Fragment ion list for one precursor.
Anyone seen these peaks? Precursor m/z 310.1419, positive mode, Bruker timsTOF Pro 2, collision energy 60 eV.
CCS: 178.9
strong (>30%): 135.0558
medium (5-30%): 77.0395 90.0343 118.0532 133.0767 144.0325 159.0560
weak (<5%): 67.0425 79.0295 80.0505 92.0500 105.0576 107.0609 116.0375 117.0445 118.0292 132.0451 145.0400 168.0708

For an [M+H]+ ion, the uncharged species has mass 310.1419 - 1.0073 = 309.1346 Da.
35 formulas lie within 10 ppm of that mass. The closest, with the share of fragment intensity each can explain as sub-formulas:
C12H16FN7O2 -1.1 ppm, 100%
C15H15N7O +2.6 ppm, 99%
C13H20N5O2P -2.7 ppm, 100%
C14H20ClN5O -3.3 ppm, 100%
Candidates C15H15N7O and C12H16FN7O2 explain the spectrum equally; C15H15N7O is correct (+2.6 ppm, RDBE 12).
Going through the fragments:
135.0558 C7H7N2O+, loss of C8H9N5
118.0532 C7H6N2+, loss of C8H10N5O
90.0343 C6H4N+, loss of C9H12N6O
77.0395 C6H5+, loss of C9H11N7O; phenyl
Confirmed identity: N-[3-(1-methyl-1H-1,2,3,4-tetrazol-5-yl)phenyl]-1H,4H,5H,6H-cyclopenta[c]pyrazole-3-carboxamide, C15H15N7O, c12c(C(=O)Nc3cccc(-c4nnnn4C)c3)n[nH]c1CCC2
